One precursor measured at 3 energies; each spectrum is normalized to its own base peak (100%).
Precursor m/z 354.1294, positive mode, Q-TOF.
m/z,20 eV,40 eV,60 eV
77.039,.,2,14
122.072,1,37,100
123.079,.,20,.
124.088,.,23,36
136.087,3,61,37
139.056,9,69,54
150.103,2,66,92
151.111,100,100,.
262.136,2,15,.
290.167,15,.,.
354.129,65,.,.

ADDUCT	[M+H]+
FRAGMENTS	150.103 C8H12N3+; 139.056 C8H8FO+; 136.087 C7H10N3+; 123.079 C8H11O+; 122.072 C6H8N3+; 77.039 C6H5+
FORMULA	C16H20FN3O3S
SMILES	c1c(CS(=O)(=O)Cc2nnc(C3CCC3)n2C)ccc(OC)c1F
NAME	3-cyclobutyl-5-{[(3-fluoro-4-methoxyphenyl)methanesulfonyl]methyl}-4-methyl-4H-1,2,4-triazole
